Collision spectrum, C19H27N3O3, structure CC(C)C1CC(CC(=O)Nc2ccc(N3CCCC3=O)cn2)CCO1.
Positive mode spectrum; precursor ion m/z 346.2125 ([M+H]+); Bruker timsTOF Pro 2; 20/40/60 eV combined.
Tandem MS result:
109.102:2 161.072:11 178.098:100 204.078:7 328.203:17 346.213:65
CCS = 195.7
